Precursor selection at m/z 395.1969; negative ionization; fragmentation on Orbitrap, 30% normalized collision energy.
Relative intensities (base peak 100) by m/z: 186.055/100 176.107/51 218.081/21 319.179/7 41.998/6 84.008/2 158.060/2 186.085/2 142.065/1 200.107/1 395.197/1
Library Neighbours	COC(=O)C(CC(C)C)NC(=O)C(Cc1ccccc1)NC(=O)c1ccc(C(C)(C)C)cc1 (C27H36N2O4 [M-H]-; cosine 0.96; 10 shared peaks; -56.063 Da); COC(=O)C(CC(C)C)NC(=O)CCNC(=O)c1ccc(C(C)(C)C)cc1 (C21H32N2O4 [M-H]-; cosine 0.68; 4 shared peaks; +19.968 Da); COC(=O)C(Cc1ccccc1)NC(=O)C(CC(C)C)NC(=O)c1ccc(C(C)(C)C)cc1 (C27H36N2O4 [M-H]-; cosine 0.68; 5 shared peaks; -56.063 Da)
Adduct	[M-H]-
Neutral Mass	396.2049
Candidate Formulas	C21H30F2N2OS (-1.3 ppm), C15H29F5N2O4 (-1.4 ppm), C23H28N2O4 (-1.8 ppm), C12H29F4N6O2P (+4.0 ppm), C18H31F3N2O2S (-4.2 ppm); 37 CHNOPSFCl formulas within 5 ppm
Formula	C23H28N2O4
Fragments	41.998 CNO-
Diagnostic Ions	41.998 = cyanate
Smiles	COC(=O)CNC(=O)C(Cc1ccccc1)NC(=O)c1ccc(C(C)(C)C)cc1
